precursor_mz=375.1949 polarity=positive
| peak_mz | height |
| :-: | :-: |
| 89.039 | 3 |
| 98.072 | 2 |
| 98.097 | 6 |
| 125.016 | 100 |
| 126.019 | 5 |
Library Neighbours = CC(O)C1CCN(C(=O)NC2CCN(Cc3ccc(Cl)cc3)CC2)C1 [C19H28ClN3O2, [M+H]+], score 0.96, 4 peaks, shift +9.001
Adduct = [M+H]+
Formula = C20H27ClN4O
Fragments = 125.016 C7H6Cl+, 98.097 C6H12N+, 89.039 C7H5+
Diagnostic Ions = 125.016 = chlorobenzyl
Smiles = Cc1nc(C)n(CC2CCCN(C(=O)C(C)Cc3ccccc3Cl)C2)n1
Instrument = Bruker timsTOF Pro 2
Collision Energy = 60 eV
Ccs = 186.7
